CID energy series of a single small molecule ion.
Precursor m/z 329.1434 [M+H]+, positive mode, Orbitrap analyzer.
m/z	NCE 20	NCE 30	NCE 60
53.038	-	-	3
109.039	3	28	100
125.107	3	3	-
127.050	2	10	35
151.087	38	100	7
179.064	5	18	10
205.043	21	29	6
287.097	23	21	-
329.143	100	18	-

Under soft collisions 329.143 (C17H21N4OS+) leads; under hard collisions 109.039 (C5H5N2O+) leads.
{"fragments": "287.097 C14H15N4OS+; 205.043 C10H9N2OS+; 179.064 C9H11N2S+; 151.087 C8H11N2O+; 109.039 C5H5N2O+", "formula": "C17H20N4OS", "smiles": "c1c(C)nn(C(C)C)c1C(=O)Nc1nc2c(C)ccc(C)c2s1"}
